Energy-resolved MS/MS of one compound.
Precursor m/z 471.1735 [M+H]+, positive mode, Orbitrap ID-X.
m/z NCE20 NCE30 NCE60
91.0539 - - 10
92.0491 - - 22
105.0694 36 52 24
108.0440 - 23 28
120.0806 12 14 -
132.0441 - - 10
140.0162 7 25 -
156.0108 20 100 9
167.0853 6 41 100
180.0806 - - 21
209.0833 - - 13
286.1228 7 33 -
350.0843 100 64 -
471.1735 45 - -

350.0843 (C20H16NO3S+) dominates at low energy and 167.0853 (C13H11+) at high energy.
- Which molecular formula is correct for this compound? C28H26N2O3S
- Annotation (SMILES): C(CNS(=O)(=O)c1ccc(NC(=O)C(c2ccccc2)c2ccccc2)cc1)c1ccccc1
